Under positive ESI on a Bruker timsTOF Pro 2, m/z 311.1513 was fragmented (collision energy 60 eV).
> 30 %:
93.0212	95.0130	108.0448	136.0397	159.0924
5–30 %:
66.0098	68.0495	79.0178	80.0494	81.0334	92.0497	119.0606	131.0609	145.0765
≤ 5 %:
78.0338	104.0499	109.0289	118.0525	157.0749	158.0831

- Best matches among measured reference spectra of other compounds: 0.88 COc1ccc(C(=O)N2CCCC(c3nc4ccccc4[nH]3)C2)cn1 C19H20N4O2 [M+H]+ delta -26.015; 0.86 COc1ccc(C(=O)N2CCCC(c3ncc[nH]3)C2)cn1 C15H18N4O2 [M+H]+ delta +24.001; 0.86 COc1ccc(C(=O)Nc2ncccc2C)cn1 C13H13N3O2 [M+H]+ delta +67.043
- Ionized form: [M+H]+
- Which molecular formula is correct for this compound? C17H18N4O2
- Which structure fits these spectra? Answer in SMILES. COc1ccc(C(=O)NCCCc2nc3ccccc3[nH]2)cn1
